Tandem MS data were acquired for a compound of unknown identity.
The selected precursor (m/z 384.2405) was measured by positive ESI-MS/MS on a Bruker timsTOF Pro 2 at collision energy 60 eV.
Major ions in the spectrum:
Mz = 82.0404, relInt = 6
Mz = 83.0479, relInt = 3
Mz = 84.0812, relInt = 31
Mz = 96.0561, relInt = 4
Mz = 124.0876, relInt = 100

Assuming [M+H]+, what neutral mass results? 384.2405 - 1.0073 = 383.2332 Da.
Taking C21H29N5O2 from the 35 candidates at 10 ppm (+2.9 ppm error, RDBE 10).
Peak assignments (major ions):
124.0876 C6H10N3+, loss of C15H20N2O2
96.0561 C4H6N3+, loss of C17H24N2O2
84.0812 C5H10N+, loss of C16H20N4O2; tetrahydropyridinium (piperidine type)
83.0479 C5H7O+, loss of C16H23N5O
82.0404 C3H4N3+, loss of C18H26N2O2
Observed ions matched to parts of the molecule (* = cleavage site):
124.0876 *c1nnc2n1CCCC2
84.0812 *C1CCCCN1*
Answer: C21H29N5O2, C(C)Oc1cccc(CNC(=O)N2CCCCC2c2nnc3n2CCCC3)c1
